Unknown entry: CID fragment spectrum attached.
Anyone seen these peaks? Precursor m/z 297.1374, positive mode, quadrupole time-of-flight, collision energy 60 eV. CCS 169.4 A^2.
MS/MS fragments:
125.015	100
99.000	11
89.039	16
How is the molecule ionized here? [M+H]+
Write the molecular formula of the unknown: C15H21ClN2O2
Annotation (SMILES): CNC(=O)C1(COC)CCCN1Cc1ccc(Cl)cc1
